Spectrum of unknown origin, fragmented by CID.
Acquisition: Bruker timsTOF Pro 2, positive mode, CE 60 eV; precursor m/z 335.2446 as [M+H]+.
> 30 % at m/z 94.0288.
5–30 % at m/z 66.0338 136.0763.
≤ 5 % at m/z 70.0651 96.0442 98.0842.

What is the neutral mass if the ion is [M+H]+? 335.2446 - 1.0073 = 334.2373 Da.
Of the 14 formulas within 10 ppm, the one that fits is C18H30N4O2 (+1.3 ppm, RDBE 6).
Peak-by-peak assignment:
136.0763 C8H10NO+, loss of C10H21N3O
94.0288 C5H4NO+, loss of C13H27N3O
66.0338 C4H4N+, loss of C14H27N3O2
Taken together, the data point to CC(C)n1cccc1C(=O)N1CCOC(CN2CCN(C)CC2)C1 (C18H30N4O2).
